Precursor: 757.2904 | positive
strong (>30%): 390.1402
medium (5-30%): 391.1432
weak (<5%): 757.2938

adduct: [2M+Na]+
formula: C18H20F3N3O2
instrument: Bruker timsTOF Pro 2
collision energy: 20/40/60 eV combined
ccs: 261.2
